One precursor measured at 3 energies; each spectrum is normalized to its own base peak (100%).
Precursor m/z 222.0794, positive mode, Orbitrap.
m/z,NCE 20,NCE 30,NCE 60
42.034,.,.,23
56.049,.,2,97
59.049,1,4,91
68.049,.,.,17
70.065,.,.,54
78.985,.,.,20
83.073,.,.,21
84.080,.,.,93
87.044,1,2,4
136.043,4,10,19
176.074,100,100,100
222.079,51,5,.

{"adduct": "[M+H]+", "fragments": "176.074 C7H14NO2S+; 136.043 C4H10NO2S+; 84.080 C5H10N+; 83.073 C5H9N+; 78.985 CH3O2S+; 70.065 C4H8N+; 68.049 C4H6N+; 59.049 C3H7O+", "formula": "C8H15NO4S", "smiles": "CC(C)(C(=O)O)N1CCS(=O)(=O)CC1"}
